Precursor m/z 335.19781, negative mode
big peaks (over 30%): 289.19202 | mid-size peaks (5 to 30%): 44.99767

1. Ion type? [M+HCOO]-
2. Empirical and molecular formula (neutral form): C17H26N2O2
3. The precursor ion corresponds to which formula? C18H27N2O4-
4. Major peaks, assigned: 289.19202 C17H25N2O2-
5. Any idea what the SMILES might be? CC(c1cccc(O)c1)N(C)C(=O)NC1CCCCCC1
6. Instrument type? Orbitrap ID-X
7. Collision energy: 15% (normalized)
